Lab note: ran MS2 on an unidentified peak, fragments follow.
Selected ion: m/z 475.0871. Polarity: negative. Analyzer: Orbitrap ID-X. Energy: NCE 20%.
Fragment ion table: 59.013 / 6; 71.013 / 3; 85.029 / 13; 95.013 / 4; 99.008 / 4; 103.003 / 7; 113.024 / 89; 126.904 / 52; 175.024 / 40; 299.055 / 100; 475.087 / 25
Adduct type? [M-H]-. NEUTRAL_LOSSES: C6H8O6 (an anhydro-hexuronic acid) to 299.055. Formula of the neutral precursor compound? C22H20O12. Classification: Flavonoids / Flavonoid glycosides. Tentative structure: COc1ccc(-c2cc(=O)c3c(O)cc(OC4OC(C(=O)O)C(O)C(O)C4O)cc3o2)cc1O. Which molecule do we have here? DiosMetin 7-O-beta-D-Glucuronide.
